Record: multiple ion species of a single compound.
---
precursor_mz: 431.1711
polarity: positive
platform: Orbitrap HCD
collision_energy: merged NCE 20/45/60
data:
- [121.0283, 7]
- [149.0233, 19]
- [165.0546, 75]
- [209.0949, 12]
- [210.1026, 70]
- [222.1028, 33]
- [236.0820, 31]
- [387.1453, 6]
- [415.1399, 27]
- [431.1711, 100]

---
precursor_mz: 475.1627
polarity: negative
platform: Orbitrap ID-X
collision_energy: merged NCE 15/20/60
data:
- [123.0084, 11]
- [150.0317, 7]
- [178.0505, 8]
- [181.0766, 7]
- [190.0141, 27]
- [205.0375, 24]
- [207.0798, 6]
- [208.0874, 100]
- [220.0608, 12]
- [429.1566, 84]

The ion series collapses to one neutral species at 430.1638 from 431.1711 as [M+H]+, 430.1645 from 475.1627 as [M+HCOO]-.
Give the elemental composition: C24H22N4O4. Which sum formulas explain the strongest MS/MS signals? from the [M+HCOO]- precursor, 429.1566 C24H21N4O4-; 220.0608 C11H10NO4-; 208.0874 C13H10N3-; 207.0798 C13H9N3-; 178.0505 C9H8NO3-. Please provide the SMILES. COc1ccc(C(=O)NCC(=O)Nc2ccc(-n3cnc4ccccc43)cc2)cc1OC.
